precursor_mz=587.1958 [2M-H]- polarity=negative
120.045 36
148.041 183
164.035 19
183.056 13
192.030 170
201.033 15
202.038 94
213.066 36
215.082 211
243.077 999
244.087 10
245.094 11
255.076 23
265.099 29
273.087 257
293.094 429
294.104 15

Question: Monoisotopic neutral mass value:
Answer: 294.1016
Question: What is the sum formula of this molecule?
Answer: C14H15FN2O4
Question: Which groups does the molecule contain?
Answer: amide; lactam; alcohol; benzene ring; pyrrolidine
Question: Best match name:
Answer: 6-[(2S,4S)-4-fluoro-2-(hydroxymethyl)pyrrolidine-1-carbonyl]-3,4-dihydro-2H-1,4-benzoxazin-3-one
Question: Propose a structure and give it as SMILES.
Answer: O=C1COc2ccc(C(=O)N3CC(F)CC3CO)cc2N1
Question: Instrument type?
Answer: Bruker timsTOF Pro 2
Question: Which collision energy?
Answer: 60 eV
Question: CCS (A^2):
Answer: 234.6
